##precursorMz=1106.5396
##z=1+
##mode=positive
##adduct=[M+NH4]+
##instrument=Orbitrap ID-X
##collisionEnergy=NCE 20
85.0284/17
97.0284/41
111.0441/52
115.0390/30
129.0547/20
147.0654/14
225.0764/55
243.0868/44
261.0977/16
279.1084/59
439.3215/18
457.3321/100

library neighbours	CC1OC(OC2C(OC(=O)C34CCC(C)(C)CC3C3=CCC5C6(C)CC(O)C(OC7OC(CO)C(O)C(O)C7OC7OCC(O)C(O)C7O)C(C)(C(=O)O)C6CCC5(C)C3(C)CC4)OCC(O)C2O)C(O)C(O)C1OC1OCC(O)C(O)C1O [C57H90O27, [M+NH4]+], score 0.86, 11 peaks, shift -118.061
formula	C52H80O24
precursor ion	C52H84NO24+
class	Terpene glycosides
np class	Terpenoids; Triterpenoids
smiles	CC1OC(OC2C(OC(=O)C34CCC(C)(C)CC3C3=CCC5C6(C)CC(O)C(OC7OC(C(=O)O)C(O)C(O)C7O)C(C)(C(=O)O)C6CCC5(C)C3(C)CC4)OCC(O)C2O)C(O)C(O)C1OC1OCC(O)C(O)C1O
name	3-GluA-28-Xyl(1-4)Rha(1-2)Ara Medicagenic acid (NMR)
